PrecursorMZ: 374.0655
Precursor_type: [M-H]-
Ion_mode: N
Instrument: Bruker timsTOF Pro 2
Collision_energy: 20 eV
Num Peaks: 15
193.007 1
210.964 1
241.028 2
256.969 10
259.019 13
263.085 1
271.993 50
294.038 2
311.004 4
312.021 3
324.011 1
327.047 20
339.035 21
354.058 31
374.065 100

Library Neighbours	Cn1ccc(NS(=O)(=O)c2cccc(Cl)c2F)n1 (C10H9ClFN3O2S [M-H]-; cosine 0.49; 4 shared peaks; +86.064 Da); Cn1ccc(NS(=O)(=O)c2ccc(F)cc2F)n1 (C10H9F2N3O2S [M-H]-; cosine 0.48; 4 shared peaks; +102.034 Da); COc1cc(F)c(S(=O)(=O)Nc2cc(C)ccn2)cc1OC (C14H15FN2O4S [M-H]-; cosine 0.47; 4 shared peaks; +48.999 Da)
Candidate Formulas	C12H19ClFNO9 (-1.2 ppm), C14H18FN3O4S2 (+1.3 ppm), C11H16F3N3O6S (+4.2 ppm), C10H18FN3O9S (-5.3 ppm); 138 CHNOPSFCl formulas within 10 ppm
Formula	C14H18FN3O4S2
Precursor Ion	C14H17FN3O4S2-
Smiles	COc1cc(F)c(S(=O)(=O)Nc2nnc(CC(C)C)s2)cc1OC
